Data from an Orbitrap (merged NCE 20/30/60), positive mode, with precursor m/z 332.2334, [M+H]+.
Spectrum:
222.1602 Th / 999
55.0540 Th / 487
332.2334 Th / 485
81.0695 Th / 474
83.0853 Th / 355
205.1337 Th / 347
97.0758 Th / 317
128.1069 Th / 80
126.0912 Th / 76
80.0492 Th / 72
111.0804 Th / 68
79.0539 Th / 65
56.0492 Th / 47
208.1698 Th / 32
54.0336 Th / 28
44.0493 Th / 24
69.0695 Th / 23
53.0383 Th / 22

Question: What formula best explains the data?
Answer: C19H29N3O2
Question: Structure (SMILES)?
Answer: O=C(CC1CCCC1)NC1CCC(c2nc(CC3CC3)no2)CC1
